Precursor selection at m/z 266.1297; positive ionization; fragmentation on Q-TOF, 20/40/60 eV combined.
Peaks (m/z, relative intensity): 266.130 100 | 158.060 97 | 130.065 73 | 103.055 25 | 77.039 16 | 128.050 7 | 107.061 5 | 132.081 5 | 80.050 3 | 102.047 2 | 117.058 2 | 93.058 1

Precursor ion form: [M+H]+. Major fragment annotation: 158.060 C10H8NO+, 130.065 C9H8N+, 77.039 C6H5+. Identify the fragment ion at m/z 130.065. C9H8N+. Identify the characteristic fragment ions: 77.039 = phenyl. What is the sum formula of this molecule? C16H15N3O. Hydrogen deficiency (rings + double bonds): 11. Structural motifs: amide; benzene ring; pyridine; indole. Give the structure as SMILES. Cn1ccc2cc(C(=O)NCc3ccncc3)ccc21.
